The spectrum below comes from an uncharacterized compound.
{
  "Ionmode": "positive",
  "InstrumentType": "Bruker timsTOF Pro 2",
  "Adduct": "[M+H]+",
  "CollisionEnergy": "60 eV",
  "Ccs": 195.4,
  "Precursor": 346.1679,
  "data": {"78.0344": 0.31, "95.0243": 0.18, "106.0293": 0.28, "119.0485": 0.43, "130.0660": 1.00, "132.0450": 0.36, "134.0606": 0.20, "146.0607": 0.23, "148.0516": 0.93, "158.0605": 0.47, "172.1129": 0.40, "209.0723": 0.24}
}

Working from [M+H]+: M = 346.1679 - 1.0073 = 345.1606 Da.
Of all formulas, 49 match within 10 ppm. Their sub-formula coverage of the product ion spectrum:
C18H24N3O2P 0.0 ppm, 100%
C17H20FN5O2 +1.5 ppm, 100%
C12H21ClFN9 +4.0 ppm, 100%
C20H19N5O +4.8 ppm, 100%
Equal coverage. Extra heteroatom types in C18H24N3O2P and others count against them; C20H19N5O stands (+4.8 ppm, RDBE 14).
Product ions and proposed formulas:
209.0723 C13H9N2O+, loss of C7H11N3
172.1129 C12H14N+, loss of C8H6N4O
158.0605 C10H8NO+, loss of C10H12N4
146.0607 C9H8NO+, loss of C11H12N4
134.0606 C8H8NO+, loss of C12H12N4
132.0450 C8H6NO+, loss of C12H14N4
130.0660 C9H8N+, loss of C11H12N4O
106.0293 C6H4NO+, loss of C14H16N4
78.0344 C5H4N+, loss of C15H16N4O
Possible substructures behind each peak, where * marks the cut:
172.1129 *N1CC2(CCCC2)c2ccccc21
106.0293 *C(=O)c1ccc(*)nc1
78.0344 *c1ccc(*)nc1
The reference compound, O=C(c1ccc(-n2cncn2)nc1)N1CC2(CCCC2)c2ccccc21, has the formula C20H19N5O.
